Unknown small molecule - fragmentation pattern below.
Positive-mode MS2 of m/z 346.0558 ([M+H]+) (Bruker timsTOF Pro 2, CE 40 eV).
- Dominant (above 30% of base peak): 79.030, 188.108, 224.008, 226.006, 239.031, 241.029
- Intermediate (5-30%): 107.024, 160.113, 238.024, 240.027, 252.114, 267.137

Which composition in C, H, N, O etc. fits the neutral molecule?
C16H16BrN3O
Assigned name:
6-bromo-8-ethyl-1-(pyrazine-2-carbonyl)-1,2,3,4-tetrahydroquinoline
Any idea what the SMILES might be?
CCc1cc(Br)cc2c1N(C(=O)c1cnccn1)CCC2
